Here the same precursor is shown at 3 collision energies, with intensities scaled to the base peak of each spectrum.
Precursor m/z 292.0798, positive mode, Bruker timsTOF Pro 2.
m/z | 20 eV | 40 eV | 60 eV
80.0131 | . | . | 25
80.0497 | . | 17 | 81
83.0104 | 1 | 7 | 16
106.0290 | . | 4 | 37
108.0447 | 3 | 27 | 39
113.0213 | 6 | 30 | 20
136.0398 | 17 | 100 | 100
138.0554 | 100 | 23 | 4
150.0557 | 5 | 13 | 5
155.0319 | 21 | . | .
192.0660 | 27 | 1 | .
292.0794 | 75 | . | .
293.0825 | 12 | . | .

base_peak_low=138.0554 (C7H8NO2+); base_peak_high=136.0398 (C7H6NO2+)
{"adduct": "[M+H]+", "fragments": "192.0660 C10H10NO3+, 155.0319 C5H6F3O2+, 138.0554 C7H8NO2+, 136.0398 C7H6NO2+, 113.0213 C3H4F3O+, 108.0447 C6H6NO+, 106.0290 C6H4NO+, 83.0104 C2H2F3+", "formula": "C12H12F3NO4", "smiles": "O=C(CCOCC(F)(F)F)Nc1ccc2c(c1)OCO2"}
